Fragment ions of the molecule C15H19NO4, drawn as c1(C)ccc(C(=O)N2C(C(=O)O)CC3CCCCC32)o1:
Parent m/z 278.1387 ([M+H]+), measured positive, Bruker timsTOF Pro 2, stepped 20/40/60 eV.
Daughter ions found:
masses = np.array([109.0291, 124.1130, 126.0555, 168.1030, 232.1339, 278.1395])
heights = np.array([100, 9, 5, 3, 63, 22])
assignment = ["C6H5O2+", "C8H14N+", "C6H8NO2+", "C9H14NO2+", "C14H18NO2+", "C15H20NO4+"]
CCS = 160.5
